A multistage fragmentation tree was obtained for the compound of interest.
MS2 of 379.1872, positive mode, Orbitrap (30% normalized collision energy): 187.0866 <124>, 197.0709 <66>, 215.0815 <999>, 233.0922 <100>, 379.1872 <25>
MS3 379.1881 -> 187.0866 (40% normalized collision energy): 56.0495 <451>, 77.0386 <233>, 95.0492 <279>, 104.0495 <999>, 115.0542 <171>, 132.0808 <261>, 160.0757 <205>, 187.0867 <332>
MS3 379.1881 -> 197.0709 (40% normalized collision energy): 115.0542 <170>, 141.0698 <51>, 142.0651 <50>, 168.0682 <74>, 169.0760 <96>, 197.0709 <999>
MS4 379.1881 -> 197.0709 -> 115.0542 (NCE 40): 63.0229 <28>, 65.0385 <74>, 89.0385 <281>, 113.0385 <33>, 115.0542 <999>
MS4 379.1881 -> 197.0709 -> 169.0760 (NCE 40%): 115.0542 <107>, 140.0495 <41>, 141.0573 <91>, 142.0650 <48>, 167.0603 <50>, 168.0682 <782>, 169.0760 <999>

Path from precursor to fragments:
C20H23N6O2+ -(C9H12N4O)-> C11H11N2O+
C20H23N6O2+ -(C8H14N4O)-> C12H9N2O+ -(CO)-> C11H9N2+
- What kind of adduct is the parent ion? [M+H]+
- Proposed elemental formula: C20H22N6O2
- Connectivity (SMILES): CCOc1cn(-c2ccccc2)nc1C(=O)N1CCN(c2ncccn2)CC1
